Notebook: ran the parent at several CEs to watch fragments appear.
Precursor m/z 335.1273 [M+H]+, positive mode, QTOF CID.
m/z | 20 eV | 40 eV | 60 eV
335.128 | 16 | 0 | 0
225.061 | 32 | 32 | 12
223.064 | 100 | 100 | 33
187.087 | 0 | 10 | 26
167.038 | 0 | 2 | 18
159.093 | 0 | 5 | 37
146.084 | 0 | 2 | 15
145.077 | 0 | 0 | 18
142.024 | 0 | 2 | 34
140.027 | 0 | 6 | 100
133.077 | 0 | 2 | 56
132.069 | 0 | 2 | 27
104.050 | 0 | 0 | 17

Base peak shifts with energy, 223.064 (C11H12ClN2O+) first, then 140.027 (C7H7ClN+) at the top of the ramp.
Fragments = 223.064 C11H12ClN2O+; 187.087 C11H11N2O+; 167.038 C8H8ClN2+; 146.084 C9H10N2+; 145.077 C9H9N2+; 140.027 C7H7ClN+; 133.077 C8H9N2+; 132.069 C8H8N2+
Formula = C16H19ClN4O2
Smiles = CCCc1noc(CNc2cc(N3CCCC3=O)ccc2Cl)n1
